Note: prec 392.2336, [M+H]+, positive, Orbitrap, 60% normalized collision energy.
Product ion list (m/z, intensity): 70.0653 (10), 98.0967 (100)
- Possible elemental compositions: C24H29N3O2 (+0.9 ppm), C12H32F2N7O3P (-2.3 ppm), C21H33ClF3N (+2.5 ppm), C18H31F2N3O4 (-5.0 ppm); 24 CHNOPSFCl formulas within 5 ppm
- Proposed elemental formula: C24H29N3O2
- Give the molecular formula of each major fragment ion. 98.0967 C6H12N+; 70.0653 C4H8N+
- List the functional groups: amide; methoxy; tertiary amine; benzene ring; indole; piperidine
- Annotated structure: COc1ccc(C(CNC(=O)C2CCCCN2C)c2c[nH]c3ccccc23)cc1
